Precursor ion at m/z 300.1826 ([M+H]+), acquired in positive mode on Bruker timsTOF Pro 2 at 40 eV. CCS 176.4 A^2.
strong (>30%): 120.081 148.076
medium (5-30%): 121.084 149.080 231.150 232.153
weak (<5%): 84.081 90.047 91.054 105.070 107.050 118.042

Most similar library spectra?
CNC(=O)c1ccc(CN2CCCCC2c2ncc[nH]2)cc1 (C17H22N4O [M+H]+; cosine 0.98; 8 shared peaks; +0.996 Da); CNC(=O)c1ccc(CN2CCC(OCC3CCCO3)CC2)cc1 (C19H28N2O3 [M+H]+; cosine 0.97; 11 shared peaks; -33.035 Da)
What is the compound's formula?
C16H21N5O
Predicted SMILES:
CNC(=O)c1ccc(CN2CCCCC2c2nc[nH]n2)cc1
